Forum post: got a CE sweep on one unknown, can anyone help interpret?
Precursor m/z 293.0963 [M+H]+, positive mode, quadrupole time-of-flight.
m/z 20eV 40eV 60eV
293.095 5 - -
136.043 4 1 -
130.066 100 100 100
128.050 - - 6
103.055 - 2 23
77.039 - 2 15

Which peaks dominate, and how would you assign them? 130.066 C9H8N+; 77.039 C6H5+. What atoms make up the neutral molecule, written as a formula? C14H16N2O3S. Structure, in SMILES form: O=C(Cc1c[nH]c2ccccc12)N1CCS(=O)(=O)CC1.
